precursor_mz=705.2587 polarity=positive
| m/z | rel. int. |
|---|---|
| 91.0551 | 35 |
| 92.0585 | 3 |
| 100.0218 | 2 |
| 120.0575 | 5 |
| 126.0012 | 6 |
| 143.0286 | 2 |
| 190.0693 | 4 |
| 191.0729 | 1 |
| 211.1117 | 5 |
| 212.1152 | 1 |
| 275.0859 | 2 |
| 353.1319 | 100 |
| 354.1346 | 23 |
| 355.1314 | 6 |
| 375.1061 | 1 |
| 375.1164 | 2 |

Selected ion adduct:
[2M+H]+
Molecular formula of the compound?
C20H20N2O2S
What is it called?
N-{2-[4-(benzyloxy)phenyl]ethyl}-4-methyl-1,3-thiazole-5-carboxamide
Best-matching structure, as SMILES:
Cc1ncsc1C(=O)NCCc1ccc(OCc2ccccc2)cc1
Which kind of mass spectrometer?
Bruker timsTOF Pro 2
Collision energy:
stepped 20/40/60 eV
Collision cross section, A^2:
253.5
